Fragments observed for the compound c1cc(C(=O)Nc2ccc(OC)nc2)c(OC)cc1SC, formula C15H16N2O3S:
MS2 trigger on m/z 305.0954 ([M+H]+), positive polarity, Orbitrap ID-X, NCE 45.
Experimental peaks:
strong (>30%): 181.032 [C9H9O2S+]
medium (5-30%): 305.096 [C15H17N2O3S+] 290.072 [C14H14N2O3S+] 167.016 [C8H7O2S+] 151.050 [C7H7N2O2+] 124.063 [C6H8N2O+]
weak (<5%): 289.065 [C14H13N2O3S+] 273.070 [C14H13N2O2S+] 261.070 [C13H13N2O2S+] 126.055
